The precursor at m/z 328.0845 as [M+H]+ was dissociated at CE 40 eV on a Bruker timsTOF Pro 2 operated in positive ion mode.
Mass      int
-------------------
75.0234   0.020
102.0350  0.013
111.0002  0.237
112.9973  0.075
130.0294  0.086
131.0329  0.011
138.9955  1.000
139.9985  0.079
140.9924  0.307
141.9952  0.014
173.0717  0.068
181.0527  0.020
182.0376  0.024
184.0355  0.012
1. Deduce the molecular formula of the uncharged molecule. C17H14ClN3O2
2. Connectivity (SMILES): N#Cc1cccc(C(=O)NCCNC(=O)c2ccccc2Cl)c1
3. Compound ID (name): N-{2-[(2-chlorophenyl)formamido]ethyl}-3-cyanobenzamide
